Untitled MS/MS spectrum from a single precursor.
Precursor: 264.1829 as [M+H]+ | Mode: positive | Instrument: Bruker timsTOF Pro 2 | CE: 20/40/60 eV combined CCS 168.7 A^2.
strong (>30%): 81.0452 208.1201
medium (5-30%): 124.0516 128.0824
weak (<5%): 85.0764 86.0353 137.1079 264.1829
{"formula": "C13H21N5O", "groups": "aniline nitrogen; pyrazole", "smiles": "CC(C)(C)n1cc(CNc2nc(C(C)C)no2)cn1"}
